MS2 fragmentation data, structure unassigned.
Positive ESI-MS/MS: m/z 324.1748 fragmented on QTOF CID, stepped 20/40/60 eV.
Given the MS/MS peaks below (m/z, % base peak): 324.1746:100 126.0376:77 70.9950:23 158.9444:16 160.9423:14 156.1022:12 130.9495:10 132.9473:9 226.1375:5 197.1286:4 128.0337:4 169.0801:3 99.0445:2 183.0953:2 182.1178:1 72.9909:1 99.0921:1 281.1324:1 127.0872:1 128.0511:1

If [M+H]+ is correct, the neutral compound is 324.1748 - 1.0073 = 323.1675 Da.
Taking C16H25N3O2S from the 28 candidates at 10 ppm (+2.4 ppm error, RDBE 6).
Fragment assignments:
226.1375 C11H20N3S+, loss of C5H6O2
197.1286 C10H17N2O2+, loss of C6H9NS
156.1022 C8H14NO2+, loss of C8H12N2S
126.0376 C6H8NS+, loss of C10H18N2O2
Identified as CCc1nc(CN2CCCN(C(=O)C3CCOC3)CC2)cs1 (molecular formula C16H25N3O2S).
